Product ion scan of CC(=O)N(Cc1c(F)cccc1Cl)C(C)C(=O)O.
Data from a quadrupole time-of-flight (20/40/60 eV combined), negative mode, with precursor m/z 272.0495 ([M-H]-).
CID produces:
STRONG, > 30 %: m/z 112.0395 [C5H6NO2-]; 143.0067 [C7H5ClF-]; 182.0374 [C9H9ClNO-]; 210.0321 [C10H9ClNO2-]; 230.0391 [C10H10ClFNO2-]; 234.0322 [C12H9ClNO2-]
MEDIUM, 5–30 %: m/z 141.0106; 172.0768 [C11H10NO-]; 190.0428 [C11H9ClN-]; 193.0061 [C10H6ClO2-]; 208.0522 [C11H11ClNO-]; 224.0483 [C11H11ClNO2-]; 252.0432 [C12H11ClNO3-]; 272.0502 [C12H12ClFNO3-]
CCS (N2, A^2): 180.5
